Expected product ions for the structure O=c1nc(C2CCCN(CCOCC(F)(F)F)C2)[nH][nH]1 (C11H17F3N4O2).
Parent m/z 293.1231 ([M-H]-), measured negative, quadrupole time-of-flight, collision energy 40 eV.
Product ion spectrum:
68.9970 999 CF3-
78.9971 72
78.9997 94 C2HF2O-
99.0063 740 C2H2F3O-
110.0379 98
193.1100 783 C9H13N4O-
273.1150 65 C11H15F2N4O2-
293.1212 36 C11H16F3N4O2-
Collision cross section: 161.8
